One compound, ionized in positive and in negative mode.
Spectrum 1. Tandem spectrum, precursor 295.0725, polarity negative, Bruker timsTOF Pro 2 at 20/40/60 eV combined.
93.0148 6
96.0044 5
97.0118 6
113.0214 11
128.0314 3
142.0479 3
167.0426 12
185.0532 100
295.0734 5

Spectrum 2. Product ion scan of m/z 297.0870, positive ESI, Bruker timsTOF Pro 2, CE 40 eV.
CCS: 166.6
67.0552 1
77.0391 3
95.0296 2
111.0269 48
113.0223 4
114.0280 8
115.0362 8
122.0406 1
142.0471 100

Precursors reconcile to 296.0798 from 295.0725 as [M-H]-, 296.0797 from 297.0870 as [M+H]+.
Question: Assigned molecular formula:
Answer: C14H14F2N2OS
Question: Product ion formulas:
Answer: from the [M-H]- precursor, 185.0532 C8H7F2N2O-; 167.0426 C8H5F2N2-; 113.0214 C6H3F2-; 97.0118 C5H5S-; 93.0148 C6H2F-
Question: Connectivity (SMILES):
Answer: O=C(CNc1cc(F)cc(F)c1)NCCc1cccs1
